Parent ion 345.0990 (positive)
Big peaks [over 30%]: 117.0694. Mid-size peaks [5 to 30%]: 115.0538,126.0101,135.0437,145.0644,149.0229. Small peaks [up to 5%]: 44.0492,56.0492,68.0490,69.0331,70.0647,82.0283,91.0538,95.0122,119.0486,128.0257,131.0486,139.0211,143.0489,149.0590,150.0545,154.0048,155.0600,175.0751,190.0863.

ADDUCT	[M+H]+
NEUTRAL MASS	344.0928
FORMULA	C18H17ClN2O3
FRAGMENTS	145.0644 C10H9O+; 135.0437 C8H7O2+; 126.0101 C6H5ClN+; 117.0694 C9H9+; 115.0538 C9H7+; 91.0538 C7H7+; 70.0647 C4H8N+
SMILES	O=C(Nc1ccccc1Cl)N1CCC(c2ccc3c(c2)OCO3)C1
INSTRUMENT	Orbitrap ID-X
COLLISION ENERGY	NCE 60
